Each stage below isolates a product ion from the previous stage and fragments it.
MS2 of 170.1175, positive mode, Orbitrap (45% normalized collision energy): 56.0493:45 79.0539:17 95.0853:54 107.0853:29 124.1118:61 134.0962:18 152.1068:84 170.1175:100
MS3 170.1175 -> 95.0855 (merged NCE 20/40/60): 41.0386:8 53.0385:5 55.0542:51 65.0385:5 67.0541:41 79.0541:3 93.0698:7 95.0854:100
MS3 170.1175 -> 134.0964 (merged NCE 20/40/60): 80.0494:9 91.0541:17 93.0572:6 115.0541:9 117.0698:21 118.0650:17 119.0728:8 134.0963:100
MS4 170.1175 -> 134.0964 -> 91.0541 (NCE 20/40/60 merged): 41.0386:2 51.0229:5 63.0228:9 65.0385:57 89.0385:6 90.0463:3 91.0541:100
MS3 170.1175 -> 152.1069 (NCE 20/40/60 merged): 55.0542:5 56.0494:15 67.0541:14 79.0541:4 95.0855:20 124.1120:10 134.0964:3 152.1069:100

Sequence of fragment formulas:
C9H16NO2+ -(C2H5NO2)-> C7H11+
C9H16NO2+ -(H4O2)-> C9H12N+ -(C2H5N)-> C7H7+
C9H16NO2+ -(H2O)-> C9H14NO+
{"adduct": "[M+H]+", "formula": "C9H15NO2", "smiles": "O=C(O)C1C2CCCC1CNC2"}
